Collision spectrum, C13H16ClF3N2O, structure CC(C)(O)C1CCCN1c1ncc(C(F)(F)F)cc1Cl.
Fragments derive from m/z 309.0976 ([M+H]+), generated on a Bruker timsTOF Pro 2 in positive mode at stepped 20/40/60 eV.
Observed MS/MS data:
95.086:86 <C7H11+>;179.983:116 <C6H2ClF3N+>;181.988:68;209.009:444 <C7H5ClF3N2+>;291.088:1000 <C13H15ClF3N2+>
CCS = 161.5
